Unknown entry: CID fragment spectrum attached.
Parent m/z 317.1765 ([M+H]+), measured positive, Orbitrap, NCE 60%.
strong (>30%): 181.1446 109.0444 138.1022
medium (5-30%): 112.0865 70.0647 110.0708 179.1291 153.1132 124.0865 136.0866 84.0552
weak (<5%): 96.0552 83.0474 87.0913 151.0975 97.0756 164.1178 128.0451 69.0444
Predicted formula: C17H21FN4O. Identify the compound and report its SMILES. CCn1ccnc1N1CCN(C(=O)Cc2ccc(F)cc2)CC1.
